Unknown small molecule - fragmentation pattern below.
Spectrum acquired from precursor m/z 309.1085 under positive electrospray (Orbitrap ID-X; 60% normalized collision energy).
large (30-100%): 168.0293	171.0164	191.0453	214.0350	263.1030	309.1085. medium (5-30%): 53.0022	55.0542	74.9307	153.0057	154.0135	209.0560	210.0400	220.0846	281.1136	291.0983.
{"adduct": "[M+H]+", "formula": "C14H16N2O6", "smiles": "COc1c2n(cc(C(=O)O)c1=O)CC1OCCC(C)N1C2=O"}
